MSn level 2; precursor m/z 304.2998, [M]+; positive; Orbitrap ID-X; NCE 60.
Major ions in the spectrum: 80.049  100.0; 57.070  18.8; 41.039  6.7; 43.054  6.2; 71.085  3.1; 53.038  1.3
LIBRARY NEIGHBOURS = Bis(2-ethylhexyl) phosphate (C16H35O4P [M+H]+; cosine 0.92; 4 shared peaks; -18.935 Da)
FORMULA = C21H38N+
DIAGNOSTIC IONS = 57.070 = butyl cation
SMILES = CCCCCCCCCCCCCCCC[n+]1ccccc1
NAME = Cetylpyridinium
